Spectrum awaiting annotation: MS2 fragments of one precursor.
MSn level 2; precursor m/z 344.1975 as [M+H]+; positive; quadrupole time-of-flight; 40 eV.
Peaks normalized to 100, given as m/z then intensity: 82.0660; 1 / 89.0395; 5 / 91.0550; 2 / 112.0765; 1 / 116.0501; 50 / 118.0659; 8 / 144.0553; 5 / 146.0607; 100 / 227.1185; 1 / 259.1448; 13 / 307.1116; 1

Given [M+H]+, one obtains M = 344.1975 - 1.0073 = 343.1902 Da.
Of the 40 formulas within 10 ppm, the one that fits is C19H25N3O3 (+1.8 ppm, RDBE 9).
Formulas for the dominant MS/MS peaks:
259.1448 C15H19N2O2+, loss of C4H7NO
146.0607 C9H8NO+, loss of C10H18N2O2
118.0659 C8H8N+, loss of C11H18N2O3
116.0501 C8H6N+, loss of C11H20N2O3
89.0395 C7H5+, loss of C12H21N3O3
Taken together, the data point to 2-{1-[(5-cyano-2-methoxyphenyl)methyl]piperidin-4-yl}-N-cyclopropyl-2-hydroxyacetamide (C19H25N3O3; COc1ccc(C#N)cc1CN1CCC(C(O)C(=O)NC2CC2)CC1).
